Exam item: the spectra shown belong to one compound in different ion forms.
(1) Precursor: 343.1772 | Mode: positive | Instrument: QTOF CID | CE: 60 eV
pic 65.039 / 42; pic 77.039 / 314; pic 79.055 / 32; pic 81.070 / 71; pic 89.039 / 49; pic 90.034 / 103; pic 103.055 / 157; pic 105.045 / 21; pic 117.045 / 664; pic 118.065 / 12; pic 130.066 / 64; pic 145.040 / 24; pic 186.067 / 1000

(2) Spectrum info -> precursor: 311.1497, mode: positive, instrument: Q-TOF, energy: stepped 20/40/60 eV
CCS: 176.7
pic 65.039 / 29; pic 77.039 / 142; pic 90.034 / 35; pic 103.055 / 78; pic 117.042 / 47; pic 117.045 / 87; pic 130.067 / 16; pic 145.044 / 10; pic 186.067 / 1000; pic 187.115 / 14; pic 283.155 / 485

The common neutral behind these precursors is 342.1699 from 343.1772 as [M+H]+, 342.1686 from 311.1497 as [M+H-CH3OH]+.
Neutral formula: C18H22N4O3
Determine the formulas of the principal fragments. from the [M+H]+ precursor, 186.067 C10H8N3O+, 89.039 C7H5+, 81.070 C6H9+, 77.039 C6H5+, 65.039 C5H5+
Top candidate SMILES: COC(=O)C1(NC(=O)c2nn(-c3ccccc3)nc2C)CCCCC1
